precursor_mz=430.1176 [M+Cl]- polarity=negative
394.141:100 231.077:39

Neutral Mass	395.1481
Candidate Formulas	C21H21N3O5 (+0.2 ppm), C20H27FNO2PS (-0.5 ppm), C11H19F2N9O5 (+1.2 ppm), C17H28F2NO3PS (-3.4 ppm); 61 CHNOPSFCl formulas within 5 ppm
Formula	C21H21N3O5
Fragments	394.141 C21H20N3O5-; 231.077 C12H11N2O3-
Smiles	O=C(Nc1cnc2c(c1)COCC2)C1CC(=O)N(c2ccc3c(c2)OCCO3)C1
Instrument	Orbitrap ID-X
Collision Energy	20% (normalized)
